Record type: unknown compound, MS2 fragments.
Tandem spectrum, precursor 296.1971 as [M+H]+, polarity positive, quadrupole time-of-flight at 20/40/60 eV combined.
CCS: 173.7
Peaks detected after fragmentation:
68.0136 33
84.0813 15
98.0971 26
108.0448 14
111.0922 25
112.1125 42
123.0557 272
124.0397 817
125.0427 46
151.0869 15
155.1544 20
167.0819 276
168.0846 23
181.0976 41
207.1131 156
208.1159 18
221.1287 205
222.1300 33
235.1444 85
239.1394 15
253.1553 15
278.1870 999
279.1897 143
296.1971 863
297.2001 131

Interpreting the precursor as [M+H]+ gives M = 296.1971 - 1.0073, i.e. 295.1898 Da.
Considering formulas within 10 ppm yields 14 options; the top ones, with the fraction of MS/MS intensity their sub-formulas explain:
C15H25N3O3 +0.8 ppm, 89%
C8H25N9OS -1.5 ppm, 55%
C10H26ClN7O +3.7 ppm, 78%
C9H26N7O2P +4.3 ppm, 46%
We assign C15H25N3O3, which fits the MS/MS peaks best (+0.8 ppm; RDBE = 5).
Explaining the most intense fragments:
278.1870 C15H24N3O2+, loss of water (H2O)
235.1444 C13H19N2O2+, loss of C2H7NO
221.1287 C12H17N2O2+, loss of C3H9NO
207.1131 C11H15N2O2+, loss of C4H11NO
167.0819 C8H11N2O2+, loss of C7H15NO
124.0397 C6H6NO2+, loss of C9H20N2O
123.0557 C6H7N2O+, loss of C9H19NO2
Proposed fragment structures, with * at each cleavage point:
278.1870 *C(C)(C)CN1CCN(C(=O)c2ncoc2CC)C(C)C1
207.1131 *CCN(C(=O)c1ncoc1CC)C(C)C*
124.0397 *C(=O)c1ncoc1CC
123.0557 *C(=O)N1CCN(*)CC1C
Verdict: CCc1ocnc1C(=O)N1CCN(CC(C)(C)O)CC1C (formula C15H25N3O3).
